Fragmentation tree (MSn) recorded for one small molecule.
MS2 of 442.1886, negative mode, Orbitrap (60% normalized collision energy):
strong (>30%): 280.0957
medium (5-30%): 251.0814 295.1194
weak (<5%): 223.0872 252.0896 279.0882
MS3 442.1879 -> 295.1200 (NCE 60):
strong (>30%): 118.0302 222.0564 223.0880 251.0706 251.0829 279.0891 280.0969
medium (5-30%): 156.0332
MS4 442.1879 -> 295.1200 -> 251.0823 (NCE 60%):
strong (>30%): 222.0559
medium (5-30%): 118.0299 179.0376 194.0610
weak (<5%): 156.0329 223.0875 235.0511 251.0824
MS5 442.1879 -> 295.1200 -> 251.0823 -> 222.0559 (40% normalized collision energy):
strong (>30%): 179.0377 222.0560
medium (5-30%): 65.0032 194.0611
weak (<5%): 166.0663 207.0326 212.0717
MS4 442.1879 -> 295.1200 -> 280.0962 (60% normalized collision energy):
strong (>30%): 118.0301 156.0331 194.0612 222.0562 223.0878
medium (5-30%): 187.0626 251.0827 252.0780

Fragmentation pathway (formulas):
C25H24N5O3- -(C9H9NO)-> C16H15N4O2- -(CH4N2)-> C15H11N2O2- -(CH3N)-> C14H8NO2-
C25H24N5O3- -(C9H9NO)-> C16H15N4O2- -(CH3)-> C15H12N4O2-
- Adduct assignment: [M-H]-
- What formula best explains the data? C25H25N5O3
- Suggested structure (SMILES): COc1ccc(-c2cc3nc4c(c(=O)n3[nH]2)CCN(C(=O)Nc2ccc(C)cc2C)C4)cc1
